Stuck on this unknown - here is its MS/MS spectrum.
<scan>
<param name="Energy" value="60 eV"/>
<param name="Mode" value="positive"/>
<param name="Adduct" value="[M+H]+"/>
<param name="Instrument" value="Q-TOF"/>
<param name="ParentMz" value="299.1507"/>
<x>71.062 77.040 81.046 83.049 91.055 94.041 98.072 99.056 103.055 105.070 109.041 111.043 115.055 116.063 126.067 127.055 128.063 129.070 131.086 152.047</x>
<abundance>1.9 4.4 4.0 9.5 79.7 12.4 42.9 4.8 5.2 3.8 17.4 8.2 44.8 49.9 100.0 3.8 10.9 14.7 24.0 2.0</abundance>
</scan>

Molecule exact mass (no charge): 298.1430. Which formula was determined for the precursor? C16H19N4O2+. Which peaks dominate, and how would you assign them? 131.086 C10H11+, 129.070 C10H9+, 126.067 C5H8N3O+, 116.063 C9H8+, 115.055 C9H7+, 109.041 C5H5N2O+, 98.072 C4H8N3+, 91.055 C7H7+. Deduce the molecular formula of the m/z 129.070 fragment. C10H9+. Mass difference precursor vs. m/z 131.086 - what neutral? C6H8N4O2. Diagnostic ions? 91.055 = benzyl/tropylium; 77.040 = phenyl. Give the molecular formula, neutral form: C16H18N4O2. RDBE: 10. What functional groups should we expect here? urea; benzene ring. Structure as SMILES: O=C(NCc1ccc(C2CC2)cc1)Nc1nccn(C)c1=O. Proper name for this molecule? 1-[(4-cyclopropylphenyl)methyl]-3-(4-methyl-3-oxo-3,4-dihydropyrazin-2-yl)urea.
